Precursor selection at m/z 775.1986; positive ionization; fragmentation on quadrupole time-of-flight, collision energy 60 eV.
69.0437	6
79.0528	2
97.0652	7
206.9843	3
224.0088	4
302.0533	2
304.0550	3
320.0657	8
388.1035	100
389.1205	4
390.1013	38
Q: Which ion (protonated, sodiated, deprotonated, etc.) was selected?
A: [2M+H]+
Q: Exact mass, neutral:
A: 387.0961
Q: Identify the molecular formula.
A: C17H17ClF3N3O2
Q: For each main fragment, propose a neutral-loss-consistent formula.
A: 388.1035 C17H18ClF3N3O2+, 320.0657 C14H14ClF3NO2+, 97.0652 C6H9O+, 69.0437 C3H5N2+
Q: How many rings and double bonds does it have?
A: 9
Q: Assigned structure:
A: O=C(NC1CC(Cn2ccnc2)CC1O)c1cc(Cl)cc(C(F)(F)F)c1
